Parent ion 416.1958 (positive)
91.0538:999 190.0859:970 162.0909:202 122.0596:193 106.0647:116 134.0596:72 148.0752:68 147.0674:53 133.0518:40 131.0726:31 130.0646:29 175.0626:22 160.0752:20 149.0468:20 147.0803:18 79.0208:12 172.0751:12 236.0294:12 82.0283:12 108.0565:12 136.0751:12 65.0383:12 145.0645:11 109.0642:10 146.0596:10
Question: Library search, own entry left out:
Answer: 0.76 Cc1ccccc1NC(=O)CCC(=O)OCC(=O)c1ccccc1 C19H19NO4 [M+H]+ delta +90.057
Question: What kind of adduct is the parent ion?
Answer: [M+H]+
Question: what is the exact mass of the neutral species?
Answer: 415.1896
Question: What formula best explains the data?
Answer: C25H25N3O3
Question: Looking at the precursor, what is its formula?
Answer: C25H26N3O3+
Question: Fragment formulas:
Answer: 190.0859 C11H12NO2+, 162.0909 C10H12NO+, 91.0538 C7H7+
Question: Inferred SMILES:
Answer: COc1ccc(N2CC(NC(=O)N(Cc3ccccc3)c3ccccc3)CC2=O)cc1
Question: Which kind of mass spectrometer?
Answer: Orbitrap ID-X
Question: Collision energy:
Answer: NCE 60%
